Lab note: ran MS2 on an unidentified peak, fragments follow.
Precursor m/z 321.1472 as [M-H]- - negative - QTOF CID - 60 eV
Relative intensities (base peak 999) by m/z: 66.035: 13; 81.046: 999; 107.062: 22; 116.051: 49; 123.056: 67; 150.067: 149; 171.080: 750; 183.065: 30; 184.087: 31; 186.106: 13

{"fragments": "150.067 C7H8N3O-, 123.056 C6H7N2O-, 81.046 C4H5N2-", "formula": "C17H18N6O", "rdbe": "12", "groups": "amide, benzene ring, pyrazole", "smiles": "Cc1cc(C(=O)N2CCn3c(Cc4ccccc4)nnc3C2)[nH]n1", "name": "5-{3-benzyl-5H,6H,7H,8H-[1,2,4]triazolo[4,3-a]pyrazine-7-carbonyl}-3-methyl-1H-pyrazole"}
